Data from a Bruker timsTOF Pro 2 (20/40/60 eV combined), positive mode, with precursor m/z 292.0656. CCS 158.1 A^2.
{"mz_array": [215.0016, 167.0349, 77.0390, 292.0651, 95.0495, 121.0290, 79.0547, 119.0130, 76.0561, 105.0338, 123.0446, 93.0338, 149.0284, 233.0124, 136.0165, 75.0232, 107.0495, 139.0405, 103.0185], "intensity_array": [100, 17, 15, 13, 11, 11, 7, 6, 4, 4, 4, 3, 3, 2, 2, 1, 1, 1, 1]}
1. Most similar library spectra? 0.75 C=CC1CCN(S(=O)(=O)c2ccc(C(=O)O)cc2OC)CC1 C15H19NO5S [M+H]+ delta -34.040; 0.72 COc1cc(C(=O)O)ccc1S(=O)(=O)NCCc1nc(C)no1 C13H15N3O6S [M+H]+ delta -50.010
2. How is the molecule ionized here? [M+H]+
3. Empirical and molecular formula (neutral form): C11H14FNO5S
4. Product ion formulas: 215.0016 C8H7O5S+; 121.0290 C7H5O2+; 119.0130 C7H3O2+; 105.0338 C7H5O+; 95.0495 C6H7O+; 79.0547 C6H7+; 77.0390 C6H5+; 76.0561 C3H7FN+
5. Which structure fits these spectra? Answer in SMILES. COc1cc(C(=O)O)ccc1S(=O)(=O)N(C)CCF
